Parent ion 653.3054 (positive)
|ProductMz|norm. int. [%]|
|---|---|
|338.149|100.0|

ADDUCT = [2M+Na]+
FORMULA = C17H21N3O3
INSTRUMENT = Bruker timsTOF Pro 2
COLLISION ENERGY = 40 eV
CCS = 258.3
